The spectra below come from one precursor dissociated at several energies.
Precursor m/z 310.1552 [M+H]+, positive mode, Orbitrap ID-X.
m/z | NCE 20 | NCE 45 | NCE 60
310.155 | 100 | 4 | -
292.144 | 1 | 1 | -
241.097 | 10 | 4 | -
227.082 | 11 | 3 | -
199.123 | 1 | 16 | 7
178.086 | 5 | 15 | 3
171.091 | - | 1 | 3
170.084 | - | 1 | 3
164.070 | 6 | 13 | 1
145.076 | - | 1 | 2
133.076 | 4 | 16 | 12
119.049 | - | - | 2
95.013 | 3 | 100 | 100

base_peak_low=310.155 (C18H20N3O2+); base_peak_high=95.013 (C5H3O2+)
Question: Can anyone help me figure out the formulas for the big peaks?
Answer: 199.123 C13H15N2+, 178.086 C10H12NO2+, 164.070 C9H10NO2+, 133.076 C8H9N2+, 95.013 C5H3O2+
Question: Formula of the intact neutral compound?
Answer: C18H19N3O2
Question: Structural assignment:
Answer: Cn1c(C2CCCCN2C(=O)c2ccco2)nc2ccccc21
